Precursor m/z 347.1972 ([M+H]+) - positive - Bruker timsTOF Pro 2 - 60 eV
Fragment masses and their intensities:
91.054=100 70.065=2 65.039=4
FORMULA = C19H26N2O4
SMILES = CCC(C)C(=O)NCC(=O)N1CCCC1C(=O)OCc1ccccc1
